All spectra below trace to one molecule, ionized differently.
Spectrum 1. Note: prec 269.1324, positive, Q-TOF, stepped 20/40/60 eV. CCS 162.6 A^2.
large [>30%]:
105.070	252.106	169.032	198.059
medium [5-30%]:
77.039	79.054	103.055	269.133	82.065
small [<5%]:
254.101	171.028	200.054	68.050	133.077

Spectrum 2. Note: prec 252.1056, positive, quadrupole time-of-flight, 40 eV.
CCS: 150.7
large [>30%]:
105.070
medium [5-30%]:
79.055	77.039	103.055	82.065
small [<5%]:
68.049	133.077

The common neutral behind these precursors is 268.1251 from 269.1324 as [M+H]+, 268.1249 from 252.1056 as [M+H-NH3]+.
Question: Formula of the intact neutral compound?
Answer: C13H20N2O2S
Question: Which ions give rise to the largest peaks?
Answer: from the [M+H-NH3]+ precursor, 105.070 C8H9+, 103.055 C8H7+, 82.065 C5H8N+, 77.039 C6H5+
Question: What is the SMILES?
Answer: Cc1ccc(S(=O)(=O)N2CCC(N)CC2)c(C)c1
